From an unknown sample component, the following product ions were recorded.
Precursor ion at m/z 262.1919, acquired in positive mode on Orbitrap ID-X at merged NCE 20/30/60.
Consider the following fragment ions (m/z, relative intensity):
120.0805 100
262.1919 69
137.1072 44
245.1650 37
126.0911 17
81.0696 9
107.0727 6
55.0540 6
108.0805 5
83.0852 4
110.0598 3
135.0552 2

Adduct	[M+H]+
Formula	C15H23N3O
Smiles	Cc1ccncc1CCNC(=O)C1CCC(N)CC1
